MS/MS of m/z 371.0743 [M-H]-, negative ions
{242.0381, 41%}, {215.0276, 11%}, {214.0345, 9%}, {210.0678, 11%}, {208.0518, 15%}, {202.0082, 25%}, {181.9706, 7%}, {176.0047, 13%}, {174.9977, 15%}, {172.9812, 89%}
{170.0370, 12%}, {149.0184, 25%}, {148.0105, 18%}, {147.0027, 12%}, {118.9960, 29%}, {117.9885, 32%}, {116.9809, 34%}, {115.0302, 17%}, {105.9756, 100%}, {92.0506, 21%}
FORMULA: C18H17ClN4OS
FRAGMENTS: 208.0518 C12H6N3O-; 202.0082 C9H4N3OS-; 174.9977 C8H3N2OS-; 172.9812 C8HN2OS-; 149.0184 C7H5N2S-; 148.0105 C7H4N2S-; 147.0027 C7H3N2S-; 92.0506 C6H6N-
GROUPS: amide; aniline nitrogen; benzene ring; pyrrolidine; thiophene; pyrazole; aryl chloride
SMILES: O=C(c1c[nH]nc1-c1ccc(Cl)s1)N1CCC(Nc2ccccc2)C1
NAME: 1-[3-(5-chlorothiophen-2-yl)-1H-pyrazole-4-carbonyl]-N-phenylpyrrolidin-3-amine
INSTRUMENT: Bruker timsTOF Pro 2
COLLISION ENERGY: 60 eV
CCS: 187.5
